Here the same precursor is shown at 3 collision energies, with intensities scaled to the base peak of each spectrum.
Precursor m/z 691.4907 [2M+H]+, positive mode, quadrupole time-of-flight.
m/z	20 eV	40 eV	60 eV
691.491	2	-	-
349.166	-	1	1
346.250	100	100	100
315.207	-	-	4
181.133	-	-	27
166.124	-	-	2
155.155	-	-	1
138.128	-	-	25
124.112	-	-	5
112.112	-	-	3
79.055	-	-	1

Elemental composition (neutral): C20H31N3O2. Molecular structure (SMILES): COc1ccc(CCCNC(=O)NC2CC3CCCC(C2)N3C)cc1.
